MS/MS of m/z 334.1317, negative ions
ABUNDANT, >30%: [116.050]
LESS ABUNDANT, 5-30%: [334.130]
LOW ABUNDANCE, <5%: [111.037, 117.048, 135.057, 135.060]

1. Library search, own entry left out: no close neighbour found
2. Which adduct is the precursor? [M-H]-
3. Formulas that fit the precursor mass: C12H23Cl2N7 (-0.7 ppm), C11H22F4N3O2P (+1.2 ppm), C18H17N5O2 (+2.2 ppm), C12H24F3NO4S (+3.5 ppm), C9H23ClFN5O5 (+5.4 ppm); 49 CHNOPSFCl formulas within 10 ppm
4. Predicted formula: C18H17N5O2
5. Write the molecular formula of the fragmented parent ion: C18H16N5O2-
6. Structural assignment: NC(=O)Nc1ccc(CNC(=O)c2ccccc2-n2cccn2)cc1
7. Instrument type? Bruker timsTOF Pro 2
8. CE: 20/40/60 eV combined
9. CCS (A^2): 183.6
